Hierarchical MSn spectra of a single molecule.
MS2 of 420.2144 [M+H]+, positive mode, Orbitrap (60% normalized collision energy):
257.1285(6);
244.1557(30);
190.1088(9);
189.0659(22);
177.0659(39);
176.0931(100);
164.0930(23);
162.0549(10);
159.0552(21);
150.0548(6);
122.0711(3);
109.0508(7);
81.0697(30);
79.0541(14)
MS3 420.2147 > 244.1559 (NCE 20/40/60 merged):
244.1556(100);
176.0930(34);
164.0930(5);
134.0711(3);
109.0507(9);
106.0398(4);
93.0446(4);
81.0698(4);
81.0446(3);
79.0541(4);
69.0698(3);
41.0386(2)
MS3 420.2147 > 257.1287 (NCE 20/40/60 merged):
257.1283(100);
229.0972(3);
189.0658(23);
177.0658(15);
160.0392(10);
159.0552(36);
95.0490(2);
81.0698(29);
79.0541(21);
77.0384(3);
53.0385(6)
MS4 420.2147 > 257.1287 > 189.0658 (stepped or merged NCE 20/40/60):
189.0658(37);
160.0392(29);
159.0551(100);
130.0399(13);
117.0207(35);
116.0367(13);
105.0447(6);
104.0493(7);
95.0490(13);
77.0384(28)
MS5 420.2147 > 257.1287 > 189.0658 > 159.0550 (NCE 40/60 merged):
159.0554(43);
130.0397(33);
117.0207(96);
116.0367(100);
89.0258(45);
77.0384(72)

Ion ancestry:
C22H26N7O2+ -(C9H8N2O2)-> C13H18N5+
C22H26N7O2+ -(C7H9N5)-> C15H17N2O2+ -(C5H8)-> C10H9N2O2+ -(CH2O)-> C9H7N2O+
{"formula": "C22H25N7O2", "smiles": "COc1ccc2c(=O)n(CC3CCN(c4c(C)c(C)nc5ncnn45)CC3)cnc2c1"}
